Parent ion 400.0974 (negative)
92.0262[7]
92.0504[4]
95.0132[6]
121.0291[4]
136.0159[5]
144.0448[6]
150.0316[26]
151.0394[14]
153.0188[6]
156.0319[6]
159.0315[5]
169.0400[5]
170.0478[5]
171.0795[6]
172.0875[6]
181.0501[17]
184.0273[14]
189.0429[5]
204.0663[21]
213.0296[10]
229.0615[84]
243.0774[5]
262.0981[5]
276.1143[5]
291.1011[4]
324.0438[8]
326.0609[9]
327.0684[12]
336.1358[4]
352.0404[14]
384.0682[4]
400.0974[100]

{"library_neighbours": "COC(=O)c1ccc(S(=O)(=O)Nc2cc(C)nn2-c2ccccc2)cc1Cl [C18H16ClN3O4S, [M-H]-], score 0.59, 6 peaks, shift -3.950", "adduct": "[M-H]-", "formula": "C19H19N3O5S", "fragments": "352.0404 C17H10N3O4S-, 326.0609 C16H12N3O3S-, 324.0438 C16H10N3O3S-, 172.0875 C10H10N3-, 151.0394 C8H7O3-, 121.0291 C7H5O2-", "rdbe": "12", "smiles": "COC(=O)c1ccc(S(=O)(=O)Nc2cc(C)nn2-c2ccccc2)cc1OC", "instrument": "Orbitrap ID-X", "collision_energy": "merged NCE 20/45/60"}
